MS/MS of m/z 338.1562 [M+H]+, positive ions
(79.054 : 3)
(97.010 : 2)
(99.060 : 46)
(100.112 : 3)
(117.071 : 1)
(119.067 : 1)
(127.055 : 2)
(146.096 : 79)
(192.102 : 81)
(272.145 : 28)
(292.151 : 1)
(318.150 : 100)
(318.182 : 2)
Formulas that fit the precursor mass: C18H21F2NO3 (-0.1 ppm), C13H19N7O4 (-2.8 ppm), C13H24F5NOS (-2.8 ppm), C15H22F3NO4 (-3.5 ppm), C11H18F3N7O2 (+4.5 ppm); 22 CHNOPSFCl formulas within 5 ppm
State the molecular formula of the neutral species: C18H21F2NO3
Can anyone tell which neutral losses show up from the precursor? FH (hydrogen fluoride) to 318.150
Which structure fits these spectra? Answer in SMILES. O=C(C1CCC(F)(F)CC1)N1CCC(C(=O)O)(c2ccccc2)C1
Instrument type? Orbitrap ID-X
CE: 30% (normalized)
